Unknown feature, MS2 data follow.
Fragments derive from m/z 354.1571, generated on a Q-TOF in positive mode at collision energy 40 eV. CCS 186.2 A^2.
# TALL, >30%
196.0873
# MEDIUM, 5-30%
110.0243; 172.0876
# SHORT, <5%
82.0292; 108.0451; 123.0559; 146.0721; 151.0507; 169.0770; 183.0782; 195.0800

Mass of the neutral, [M+H]+ basis: 354.1571 - 1.0073 = 353.1498 Da
Entry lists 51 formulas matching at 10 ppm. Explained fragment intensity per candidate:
C18H19N5O3 +2.9 ppm, 100%
C16H21F2N5S +3.5 ppm, 91%
C10H23N7O5S +4.8 ppm, 92%
C12H20N9O2P +5.9 ppm, 100%
C13H17F2N9O -7.3 ppm, 92%
Rather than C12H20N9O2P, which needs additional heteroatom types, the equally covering C18H19N5O3 is selected (+2.9 ppm, RDBE 12).
MS2 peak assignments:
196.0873 C12H10N3+, loss of C6H10N2O3
172.0876 C10H10N3+, loss of C8H10N2O3
123.0559 C6H7N2O+, loss of C12H13N3O2
110.0243 C5H4NO2+, loss of C13H16N4O
Structural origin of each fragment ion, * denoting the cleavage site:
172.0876 *CC(*)c1nc(-c2cccnc2)c[nH]1
110.0243 *C(=O)c1ocnc1C
Pretty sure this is 3-{2-[(2S,4R)-4-methoxy-1-(4-methyl-1,3-oxazole-5-carbonyl)pyrrolidin-2-yl]-1H-imidazol-4-yl}pyridine, C18H19N5O3, SMILES COC1CC(c2nc(-c3cccnc3)c[nH]2)N(C(=O)c2ocnc2C)C1.
